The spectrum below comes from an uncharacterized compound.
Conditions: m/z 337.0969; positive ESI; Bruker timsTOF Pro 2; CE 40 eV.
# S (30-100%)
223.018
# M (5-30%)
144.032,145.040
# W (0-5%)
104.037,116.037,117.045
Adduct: [M+H]+
Formula: C14H16N4O4S
Rdbe: 9
Groups: amide, pyridine, pyrrolidine, imidazole
Smiles: CS(=O)(=O)c1nc(C(=O)N2CCC(C(N)=O)C2)c2ccccn12
Name: 1-{3-methanesulfonylimidazo[1,5-a]pyridine-1-carbonyl}pyrrolidine-3-carboxamide
